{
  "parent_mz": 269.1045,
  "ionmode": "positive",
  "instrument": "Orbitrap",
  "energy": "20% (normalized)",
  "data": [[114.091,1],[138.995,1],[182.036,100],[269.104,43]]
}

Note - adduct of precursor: [M+H]+
Which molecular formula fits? C13H17ClN2O2
Major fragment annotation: 182.036 C9H9ClNO+
How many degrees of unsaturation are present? 6
Assign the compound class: Benzene and substituted derivatives / Benzoic acids and derivatives
Which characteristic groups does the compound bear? amide, tertiary amine, benzene ring, morpholine, aryl chloride
Name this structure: moclobemide
What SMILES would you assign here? O=C(NCCN1CCOCC1)c1ccc(Cl)cc1
